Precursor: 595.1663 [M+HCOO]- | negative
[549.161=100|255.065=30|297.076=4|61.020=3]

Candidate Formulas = C26H30O13 (-1.0 ppm), C17H32F2N6O8S2 (-1.8 ppm), C20H36Cl2N2O11 (-2.8 ppm); 312 CHNOPSFCl formulas within 5 ppm
Formula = C26H30O13
Precursor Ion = C27H31O15-
Rdbe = 12
Class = Flavonoids
Np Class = Shikimates and Phenylpropanoids > Flavonoids > Chalcones
Smiles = O=C(C=Cc1ccc(OC2OC(CO)C(O)C(O)C2OC2OCC(O)(CO)C2O)cc1)c1ccc(O)cc1O
Name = Isoliquiritin apioside
Main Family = Fabaceae
Instrument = Orbitrap ID-X
Collision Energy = NCE 20%
